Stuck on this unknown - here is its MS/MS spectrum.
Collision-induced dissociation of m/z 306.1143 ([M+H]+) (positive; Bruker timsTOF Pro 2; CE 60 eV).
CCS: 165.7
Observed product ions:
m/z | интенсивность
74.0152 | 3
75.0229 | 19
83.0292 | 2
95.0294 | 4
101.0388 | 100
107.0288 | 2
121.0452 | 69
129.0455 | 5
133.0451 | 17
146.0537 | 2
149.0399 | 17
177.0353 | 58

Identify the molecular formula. C16H16FNO4. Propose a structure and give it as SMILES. c12ccc(F)cc1c(C)c(C(=O)N1CCOC3COCC31)o2. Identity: rac-(4aR,7aR)-4-(5-fluoro-3-methyl-1-benzofuran-2-carbonyl)-hexahydro-2H-furo[3,4-b][1,4]oxazine.
